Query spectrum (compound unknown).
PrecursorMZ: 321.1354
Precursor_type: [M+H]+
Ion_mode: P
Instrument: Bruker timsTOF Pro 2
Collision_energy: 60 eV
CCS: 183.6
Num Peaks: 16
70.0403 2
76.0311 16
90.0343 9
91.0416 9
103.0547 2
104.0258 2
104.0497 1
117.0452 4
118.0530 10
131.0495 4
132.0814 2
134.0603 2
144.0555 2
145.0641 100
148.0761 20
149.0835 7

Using [M+H]+, the arithmetic 321.1354 - 1.0073 gives 320.1281 Da for M.
Accurate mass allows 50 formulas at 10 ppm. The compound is C18H16N4O2 (+2.5 ppm, 13 rings plus double bonds).
Annotated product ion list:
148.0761 C9H10NO+, loss of C9H7N3O
145.0641 C10H9O+, loss of C8H8N4O
131.0495 C9H7O+, loss of C9H10N4O
91.0416 C6H5N+, loss of C12H12N3O2
90.0343 C6H4N+, loss of C12H13N3O2
76.0311 C6H4+, loss of C12H13N4O2
This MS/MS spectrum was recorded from O=C(c1ccc(-n2cnnc2)cc1)N1CCCc2cccc(O)c21, which has the formula C18H16N4O2.
